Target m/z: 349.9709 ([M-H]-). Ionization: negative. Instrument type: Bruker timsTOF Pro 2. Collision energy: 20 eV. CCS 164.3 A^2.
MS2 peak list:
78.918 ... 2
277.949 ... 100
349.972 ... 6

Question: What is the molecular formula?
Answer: C11H14BrNO5S
Question: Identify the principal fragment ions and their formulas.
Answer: 277.949 C8H9BrNO3S-
Question: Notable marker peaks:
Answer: 78.918 = bromide
Question: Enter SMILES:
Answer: COc1cc(Br)cc(S(=O)(=O)N(C)CCC(=O)O)c1
